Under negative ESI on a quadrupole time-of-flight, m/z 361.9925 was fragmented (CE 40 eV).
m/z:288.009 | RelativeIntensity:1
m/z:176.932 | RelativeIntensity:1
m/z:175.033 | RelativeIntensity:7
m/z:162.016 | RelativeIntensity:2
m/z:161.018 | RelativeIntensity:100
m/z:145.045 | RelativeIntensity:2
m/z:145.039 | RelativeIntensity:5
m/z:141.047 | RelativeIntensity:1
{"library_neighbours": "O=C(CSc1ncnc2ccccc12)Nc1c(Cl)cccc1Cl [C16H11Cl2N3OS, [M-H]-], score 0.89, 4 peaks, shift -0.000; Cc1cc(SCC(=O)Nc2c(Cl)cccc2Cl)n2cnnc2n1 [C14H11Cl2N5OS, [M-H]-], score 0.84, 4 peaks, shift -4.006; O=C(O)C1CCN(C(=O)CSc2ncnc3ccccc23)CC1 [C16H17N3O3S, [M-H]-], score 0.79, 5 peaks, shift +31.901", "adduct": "[M-H]-", "formula": "C16H11Cl2N3OS", "precursor_ion": "C16H10Cl2N3OS-", "smiles": "O=C(CSc1ncnc2ccccc12)Nc1ccc(Cl)cc1Cl", "name": "N-(2,4-dichlorophenyl)-2-(quinazolin-4-ylsulfanyl)acetamide"}
